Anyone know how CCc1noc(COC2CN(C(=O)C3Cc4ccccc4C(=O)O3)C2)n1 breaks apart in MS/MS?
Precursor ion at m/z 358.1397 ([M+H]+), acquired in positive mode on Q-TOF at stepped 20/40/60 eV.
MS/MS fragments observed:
strong (>30%): 358.1402 [C18H20N3O5+] 119.0501 [C8H7O+]
medium (5-30%): 91.0553 [C7H7+] 147.0451 [C9H7O2+] 81.0465 [C4H5N2+] 109.0770 [C6H9N2+] 131.0501 [C9H7O+] 125.0719 [C6H9N2O+] 111.0564 [C5H7N2O+]
weak (<5%): 133.0294 [C8H5O2+] 330.1454 [C17H20N3O4+] 230.0818 [C13H12NO3+] 167.0820 [C8H11N2O2+] 103.0555 [C8H7+] 302.1503 [C16H20N3O3+] 300.1347 [C16H18N3O3+]
Collision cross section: 177.9
